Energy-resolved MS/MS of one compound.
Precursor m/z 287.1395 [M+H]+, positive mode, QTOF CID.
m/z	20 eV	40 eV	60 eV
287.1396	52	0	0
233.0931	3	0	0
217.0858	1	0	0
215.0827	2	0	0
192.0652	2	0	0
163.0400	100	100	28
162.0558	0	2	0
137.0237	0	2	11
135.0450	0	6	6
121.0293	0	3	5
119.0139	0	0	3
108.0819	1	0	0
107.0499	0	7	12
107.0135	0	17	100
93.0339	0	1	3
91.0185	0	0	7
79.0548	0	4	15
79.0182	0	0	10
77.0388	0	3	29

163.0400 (C9H7O3+) dominates at low energy and 107.0135 (C6H3O2+) at high energy.
FRAGMENTS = 163.0400 C9H7O3+, 137.0237 C7H5O3+, 107.0499 C7H7O+, 107.0135 C6H3O2+, 79.0548 C6H7+, 77.0388 C6H5+
FORMULA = C16H18N2O3
SMILES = N#CCCN(CC1CC1)C(=O)c1cccc2c1OCCO2
